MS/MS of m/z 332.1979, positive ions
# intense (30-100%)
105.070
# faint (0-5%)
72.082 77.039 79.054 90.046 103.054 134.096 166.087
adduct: [M+H]+
candidate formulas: C18H25N3O3 (+3.1 ppm), C15H29ClF3NO (+5.0 ppm), C12H26N7O2P (+6.2 ppm); 24 CHNOPSFCl formulas within 10 ppm
formula: C18H25N3O3
precursor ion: C18H26N3O3+
fragments: 105.070 C8H9+, 103.054 C8H7+
smiles: O=C(NC(C(N)=O)C(C)C)C1CC(=O)N(Cc2ccc(C)cc2)C1
instrument: Bruker timsTOF Pro 2
collision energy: 40 eV
ccs: 182.8
